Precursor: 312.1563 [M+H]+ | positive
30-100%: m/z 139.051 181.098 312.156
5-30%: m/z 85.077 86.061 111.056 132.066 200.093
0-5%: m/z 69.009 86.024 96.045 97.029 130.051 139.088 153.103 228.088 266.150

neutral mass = 311.1481
candidate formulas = C14H21N3O5 (+2.9 ppm), C15H22FN3OS (+7.3 ppm), C17H23F2NS (-9.3 ppm); 27 CHNOPSFCl formulas within 10 ppm
formula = C14H21N3O5
fragments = 181.098 C9H13N2O2+, 139.051 C6H7N2O2+, 86.061 C4H8NO+
rdbe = 6
smiles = C1C(C(=O)O)OCCN1C(=O)CCCc1nc(CCC)no1
instrument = Bruker timsTOF Pro 2
collision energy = 20/40/60 eV combined
